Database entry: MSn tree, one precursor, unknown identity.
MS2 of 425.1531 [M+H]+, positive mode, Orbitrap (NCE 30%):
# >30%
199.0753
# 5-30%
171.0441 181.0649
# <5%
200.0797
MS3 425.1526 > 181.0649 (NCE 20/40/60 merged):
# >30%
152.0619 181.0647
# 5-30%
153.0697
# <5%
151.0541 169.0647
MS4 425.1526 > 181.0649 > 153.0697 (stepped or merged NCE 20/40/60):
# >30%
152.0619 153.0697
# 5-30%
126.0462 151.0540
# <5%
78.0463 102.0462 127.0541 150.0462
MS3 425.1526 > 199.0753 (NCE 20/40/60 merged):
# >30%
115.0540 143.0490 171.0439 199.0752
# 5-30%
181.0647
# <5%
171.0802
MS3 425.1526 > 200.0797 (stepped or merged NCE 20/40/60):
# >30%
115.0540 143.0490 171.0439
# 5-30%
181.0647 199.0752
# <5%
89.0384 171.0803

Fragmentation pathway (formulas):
C23H25N2O4S+ -(C10H16N2O3S)-> C13H9O+ -(CO)-> C12H9+
C23H25N2O4S+ -(C10H14N2O2S)-> C13H11O2+
Suggest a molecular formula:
C23H24N2O4S
Candidate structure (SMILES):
CCOc1ccc2ccccc2c1C(=O)Nc1ccc(N2CCCCS2(=O)=O)cc1
